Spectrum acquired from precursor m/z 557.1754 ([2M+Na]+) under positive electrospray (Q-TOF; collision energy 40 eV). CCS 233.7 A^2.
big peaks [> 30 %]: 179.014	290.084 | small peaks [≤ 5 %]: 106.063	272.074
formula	C13H17NO3S
smiles	Cc1cc(C(=O)N2CCCCC2C(=O)O)sc1C
